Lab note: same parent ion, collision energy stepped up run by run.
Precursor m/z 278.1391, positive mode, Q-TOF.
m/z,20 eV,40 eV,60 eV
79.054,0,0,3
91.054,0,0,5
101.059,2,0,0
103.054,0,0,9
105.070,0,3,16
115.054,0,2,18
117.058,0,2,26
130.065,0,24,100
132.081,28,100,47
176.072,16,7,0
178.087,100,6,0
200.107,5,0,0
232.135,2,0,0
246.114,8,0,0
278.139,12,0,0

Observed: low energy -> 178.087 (C10H12NO2+) base peak; high energy -> 130.065 (C9H8N+) base peak.
Question: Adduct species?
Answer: [M+H]+
Question: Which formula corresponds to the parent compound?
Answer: C15H19NO4
Question: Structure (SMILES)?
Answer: COC(C)CC(=O)N1Cc2ccccc2CC1C(=O)O
Question: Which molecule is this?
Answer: 2-(3-methoxybutanoyl)-1,2,3,4-tetrahydroisoquinoline-3-carboxylic acid
